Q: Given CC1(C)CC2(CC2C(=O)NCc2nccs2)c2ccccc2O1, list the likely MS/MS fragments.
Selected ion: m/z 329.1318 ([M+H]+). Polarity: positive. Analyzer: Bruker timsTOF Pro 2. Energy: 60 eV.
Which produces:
over 30% | 98.007 103.055 131.050 160.053 179.086
5 to 30% | 77.040 91.055 107.050 115.055 117.070 127.055 145.065 157.066 173.060 178.079 181.066
